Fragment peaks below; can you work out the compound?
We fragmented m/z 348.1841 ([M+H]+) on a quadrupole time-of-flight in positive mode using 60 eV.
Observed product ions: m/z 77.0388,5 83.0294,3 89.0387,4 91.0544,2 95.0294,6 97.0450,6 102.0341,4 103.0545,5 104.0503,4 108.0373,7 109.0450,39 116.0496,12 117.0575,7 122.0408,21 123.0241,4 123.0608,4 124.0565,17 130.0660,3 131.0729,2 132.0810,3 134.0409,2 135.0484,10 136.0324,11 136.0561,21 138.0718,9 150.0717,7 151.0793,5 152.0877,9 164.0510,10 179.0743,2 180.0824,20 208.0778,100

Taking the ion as [M+H]+, the neutral mass is 348.1841 - 1.0073 = 347.1768 Da.
Note: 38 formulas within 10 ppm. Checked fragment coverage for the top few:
C14H23F2N5O3 -0.2 ppm, 64%
C17H22FN5O2 +3.1 ppm, 100%
C12H23ClFN9 +5.5 ppm, 93%
Most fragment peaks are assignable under C17H22FN5O2, so it is kept (+3.1 ppm, RDBE 9).
Breaking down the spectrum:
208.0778 C11H11FNO2+, loss of C6H12N4
180.0824 C10H11FNO+, loss of C7H12N4O
136.0561 C8H7FN+, loss of C9H16N4O2
124.0565 C7H7FN+, loss of C10H16N4O2
122.0408 C7H5FN+, loss of C10H18N4O2
116.0496 C8H6N+, loss of C9H17FN4O2
109.0450 C7H6F+, loss of C10H17N5O2; fluorobenzyl
Substructure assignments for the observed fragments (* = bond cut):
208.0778 *C(=O)c1ccc(N2CCOCC2)c(F)c1
180.0824 *c1ccc(N2CCOCC2)c(F)c1
Verdict: CC(C)n1ncnc1CNC(=O)c1ccc(N2CCOCC2)c(F)c1 (formula C17H22FN5O2).
